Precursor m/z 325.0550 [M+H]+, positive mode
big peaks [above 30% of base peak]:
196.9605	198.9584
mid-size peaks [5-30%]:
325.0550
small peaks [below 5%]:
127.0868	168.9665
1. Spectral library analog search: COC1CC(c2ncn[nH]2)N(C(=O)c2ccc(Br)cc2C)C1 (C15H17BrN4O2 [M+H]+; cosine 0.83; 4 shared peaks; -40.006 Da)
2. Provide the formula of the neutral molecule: C14H17BrN2O2
3. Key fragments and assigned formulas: 196.9605 C8H6BrO+
4. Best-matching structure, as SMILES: C1CN(C)C(=O)C1N(C)C(=O)c1cccc(Br)c1C
5. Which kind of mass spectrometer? Bruker timsTOF Pro 2
6. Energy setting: 20 eV
7. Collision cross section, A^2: 164.5
